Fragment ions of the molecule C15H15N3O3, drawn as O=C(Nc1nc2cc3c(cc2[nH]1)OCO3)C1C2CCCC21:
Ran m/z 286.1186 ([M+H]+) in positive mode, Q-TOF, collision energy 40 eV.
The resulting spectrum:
Ion m/z | 77.0396 | 79.0551 | 81.0706 | 109.0652 | 120.0563 | 148.0511 | 174.0303 | 178.0618 | 204.0411
height | 33 | 144 | 260 | 256 | 59 | 328 | 38 | 1000 | 65
label | C6H5+ | C6H7+ | C6H9+ | C7H9O+ | C6H6N3+ | C7H6N3O+ | C8H4N3O2+ | C8H8N3O2+ | C9H6N3O3+
Collision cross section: 171.1
